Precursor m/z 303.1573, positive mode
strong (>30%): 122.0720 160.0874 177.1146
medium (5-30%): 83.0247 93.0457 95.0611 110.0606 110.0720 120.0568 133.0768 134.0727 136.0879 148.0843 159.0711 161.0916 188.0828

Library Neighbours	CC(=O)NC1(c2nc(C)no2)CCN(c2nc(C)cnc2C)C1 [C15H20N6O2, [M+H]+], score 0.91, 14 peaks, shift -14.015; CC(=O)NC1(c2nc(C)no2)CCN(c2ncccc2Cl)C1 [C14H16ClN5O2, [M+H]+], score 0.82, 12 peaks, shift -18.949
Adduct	[M+H]+
Formula	C14H18N6O2
Name	N-[3-(3-methyl-1,2,4-oxadiazol-5-yl)-1-(3-methylpyrazin-2-yl)pyrrolidin-3-yl]acetamide
Smiles	CC(=O)NC1(c2nc(C)no2)CCN(c2nccnc2C)C1
Instrument	Bruker timsTOF Pro 2
Collision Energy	40 eV
Ccs	172.5
